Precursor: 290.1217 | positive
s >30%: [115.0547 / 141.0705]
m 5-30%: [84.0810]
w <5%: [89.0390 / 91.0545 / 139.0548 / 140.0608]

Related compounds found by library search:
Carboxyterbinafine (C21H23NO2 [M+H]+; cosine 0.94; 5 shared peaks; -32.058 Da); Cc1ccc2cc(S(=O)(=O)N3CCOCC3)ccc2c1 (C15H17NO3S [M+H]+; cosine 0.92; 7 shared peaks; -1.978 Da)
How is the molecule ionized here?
[M+H]+
Monoisotopic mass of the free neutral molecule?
289.1136
What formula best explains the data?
C16H19NO2S
Precursor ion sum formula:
C16H20NO2S+
Top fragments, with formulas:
141.0705 C11H9+; 139.0548 C11H7+; 84.0810 C5H10N+
Suggested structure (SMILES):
c1cc(C)cc2ccc(S(=O)(=O)N3CCCCC3)cc12
Which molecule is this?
1-[(6-methylnaphthalen-2-yl)sulfonyl]piperidine
MS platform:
Bruker timsTOF Pro 2
Collision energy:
60 eV
CCS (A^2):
165.8
